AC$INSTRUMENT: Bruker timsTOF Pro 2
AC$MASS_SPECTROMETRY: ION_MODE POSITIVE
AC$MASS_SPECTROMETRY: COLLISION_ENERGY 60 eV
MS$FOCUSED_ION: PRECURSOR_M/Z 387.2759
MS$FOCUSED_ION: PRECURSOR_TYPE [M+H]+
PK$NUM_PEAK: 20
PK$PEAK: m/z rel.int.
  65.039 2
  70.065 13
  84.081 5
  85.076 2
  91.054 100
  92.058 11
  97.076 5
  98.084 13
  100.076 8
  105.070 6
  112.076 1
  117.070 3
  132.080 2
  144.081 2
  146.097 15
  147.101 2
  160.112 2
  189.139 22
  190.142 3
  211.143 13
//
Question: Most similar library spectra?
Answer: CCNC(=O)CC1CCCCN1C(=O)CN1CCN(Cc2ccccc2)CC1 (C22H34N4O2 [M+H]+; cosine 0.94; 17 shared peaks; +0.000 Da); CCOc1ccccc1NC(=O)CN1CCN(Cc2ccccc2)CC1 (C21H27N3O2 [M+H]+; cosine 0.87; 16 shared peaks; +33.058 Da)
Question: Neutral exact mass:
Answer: 386.2682
Question: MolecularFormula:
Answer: C22H34N4O2
Question: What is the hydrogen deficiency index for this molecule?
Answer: 8
Question: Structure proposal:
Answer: O=C(CN1CCN(Cc2ccccc2)CC1)N1CCCC1CN1CCOCC1
